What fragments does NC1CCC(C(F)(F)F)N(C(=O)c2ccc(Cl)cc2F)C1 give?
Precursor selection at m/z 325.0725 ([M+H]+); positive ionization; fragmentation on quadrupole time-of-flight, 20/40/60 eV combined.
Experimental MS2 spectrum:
108.9841 5 C6H2Cl+
128.9907 24 C6H3ClF+
152.0690 6 C6H9F3N+
156.9858 100 C7H3ClFO+
308.0464 13 C13H11ClF4NO+
325.0725 4 C13H14ClF4N2O+
